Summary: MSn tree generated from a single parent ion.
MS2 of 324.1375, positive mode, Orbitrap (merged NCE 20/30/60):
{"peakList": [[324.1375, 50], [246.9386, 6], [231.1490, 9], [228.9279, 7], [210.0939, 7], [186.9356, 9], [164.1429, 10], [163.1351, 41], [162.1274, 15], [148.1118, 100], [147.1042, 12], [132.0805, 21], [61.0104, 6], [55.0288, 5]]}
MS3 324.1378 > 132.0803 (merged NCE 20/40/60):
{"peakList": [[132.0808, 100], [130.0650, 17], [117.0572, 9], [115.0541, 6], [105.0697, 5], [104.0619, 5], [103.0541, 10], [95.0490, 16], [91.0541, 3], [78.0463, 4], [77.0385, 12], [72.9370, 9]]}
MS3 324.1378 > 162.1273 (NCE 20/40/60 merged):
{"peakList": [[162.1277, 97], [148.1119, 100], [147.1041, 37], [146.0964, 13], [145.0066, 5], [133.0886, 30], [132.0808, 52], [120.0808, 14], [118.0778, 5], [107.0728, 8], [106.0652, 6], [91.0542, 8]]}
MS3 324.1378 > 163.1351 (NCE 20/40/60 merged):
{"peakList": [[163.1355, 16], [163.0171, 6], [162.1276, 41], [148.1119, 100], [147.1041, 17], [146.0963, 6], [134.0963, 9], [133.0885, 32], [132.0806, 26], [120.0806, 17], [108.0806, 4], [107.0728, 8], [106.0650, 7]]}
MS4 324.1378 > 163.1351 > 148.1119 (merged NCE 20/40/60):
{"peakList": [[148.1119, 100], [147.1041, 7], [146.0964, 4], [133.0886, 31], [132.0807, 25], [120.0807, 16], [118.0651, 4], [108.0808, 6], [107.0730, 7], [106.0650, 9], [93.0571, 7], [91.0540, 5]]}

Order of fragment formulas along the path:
C15H22N3O3S+ -(C4H6N2O3S)-> C11H16N+
C15H22N3O3S+ -(C4H5N2O3S)-> C11H17N+ -(CH3)-> C10H14N+
{"adduct": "[M+H]+", "formula": "C15H21N3O3S", "smiles": "Cc1onc(N)c1S(=O)(=O)N(C)c1ccc(C(C)(C)C)cc1"}
